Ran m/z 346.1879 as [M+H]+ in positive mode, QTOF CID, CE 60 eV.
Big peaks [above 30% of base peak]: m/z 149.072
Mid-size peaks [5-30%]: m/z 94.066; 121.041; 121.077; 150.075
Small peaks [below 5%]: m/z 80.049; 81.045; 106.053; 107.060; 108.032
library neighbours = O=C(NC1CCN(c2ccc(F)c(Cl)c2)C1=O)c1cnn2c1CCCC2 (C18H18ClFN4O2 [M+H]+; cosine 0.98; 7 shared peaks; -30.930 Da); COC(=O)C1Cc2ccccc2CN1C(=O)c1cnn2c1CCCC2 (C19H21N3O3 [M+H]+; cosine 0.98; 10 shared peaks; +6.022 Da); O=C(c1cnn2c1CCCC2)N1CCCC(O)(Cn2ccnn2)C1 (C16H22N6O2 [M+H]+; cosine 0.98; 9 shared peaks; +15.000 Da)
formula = C17H23N5O3
rdbe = 9
groups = amide; morpholine; pyrazole
smiles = c1(C(=O)N2CCOCC2c2nnc(C(C)C)o2)cnn2c1CCCC2
name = 3-[5-(propan-2-yl)-1,3,4-oxadiazol-2-yl]-4-{4H,5H,6H,7H-pyrazolo[1,5-a]pyridine-3-carbonyl}morpholine
